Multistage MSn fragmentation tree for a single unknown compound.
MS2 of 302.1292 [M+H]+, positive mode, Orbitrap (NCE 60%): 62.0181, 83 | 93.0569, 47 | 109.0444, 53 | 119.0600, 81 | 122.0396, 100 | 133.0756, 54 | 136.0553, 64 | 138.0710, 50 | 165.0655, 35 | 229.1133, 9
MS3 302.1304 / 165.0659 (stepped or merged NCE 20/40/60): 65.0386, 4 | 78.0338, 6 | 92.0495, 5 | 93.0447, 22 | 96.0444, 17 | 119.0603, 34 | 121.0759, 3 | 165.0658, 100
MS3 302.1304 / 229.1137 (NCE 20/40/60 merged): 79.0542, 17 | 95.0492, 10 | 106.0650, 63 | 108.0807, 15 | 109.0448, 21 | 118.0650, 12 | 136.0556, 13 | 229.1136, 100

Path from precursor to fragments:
C16H17FN3O2+, minus C8H8FN gives C8H9N2O2+
Predicted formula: C16H16FN3O2. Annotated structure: c1(F)ccc(N2CCN(c3cccc(C(=O)O)n3)CC2)cc1.
